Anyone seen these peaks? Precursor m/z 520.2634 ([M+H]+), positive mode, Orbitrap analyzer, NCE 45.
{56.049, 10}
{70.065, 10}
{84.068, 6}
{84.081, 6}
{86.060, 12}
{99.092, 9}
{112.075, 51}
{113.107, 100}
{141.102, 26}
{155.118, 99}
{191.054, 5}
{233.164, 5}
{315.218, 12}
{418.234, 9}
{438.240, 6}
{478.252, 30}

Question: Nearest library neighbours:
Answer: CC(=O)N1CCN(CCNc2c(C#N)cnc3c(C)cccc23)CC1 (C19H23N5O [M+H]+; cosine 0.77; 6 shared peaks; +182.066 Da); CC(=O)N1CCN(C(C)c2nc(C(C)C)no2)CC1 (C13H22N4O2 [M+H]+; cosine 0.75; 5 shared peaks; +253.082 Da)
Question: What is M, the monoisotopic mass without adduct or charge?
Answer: 519.2570
Question: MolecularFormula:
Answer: C25H32F3N7O2
Question: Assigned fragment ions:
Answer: 478.252 C23H31F3N7O+; 315.218 C18H27N4O+; 155.118 C8H15N2O+; 141.102 C7H13N2O+; 113.107 C6H13N2+; 112.075 C6H10NO+; 86.060 C4H8NO+; 70.065 C4H8N+
Question: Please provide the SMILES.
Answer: CC(=O)N1CCN(CCOc2ccc(C3CCN(C4=Nn5c(nnc5C(F)(F)F)CC4)CC3)cc2)CC1
